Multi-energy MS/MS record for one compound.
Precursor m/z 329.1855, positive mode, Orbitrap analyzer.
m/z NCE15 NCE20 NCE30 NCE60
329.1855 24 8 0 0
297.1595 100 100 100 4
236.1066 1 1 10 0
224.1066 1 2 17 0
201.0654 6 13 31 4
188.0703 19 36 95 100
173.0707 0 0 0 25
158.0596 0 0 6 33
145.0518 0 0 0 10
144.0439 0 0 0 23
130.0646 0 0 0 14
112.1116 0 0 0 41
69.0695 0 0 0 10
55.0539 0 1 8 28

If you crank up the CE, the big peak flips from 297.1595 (C18H21N2O2+) to 188.0703 (C11H10NO2+).
{"adduct": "[M+H]+", "fragments": "297.1595 C18H21N2O2+; 236.1066 C16H14NO+; 224.1066 C15H14NO+; 201.0654 C11H9N2O2+; 188.0703 C11H10NO2+; 173.0707 C10H9N2O+; 158.0596 C10H8NO+; 144.0439 C9H6NO+", "formula": "C19H24N2O3", "smiles": "COC(=O)c1cn(CC(=O)N2C(C)CCCC2C)c2ccccc12"}
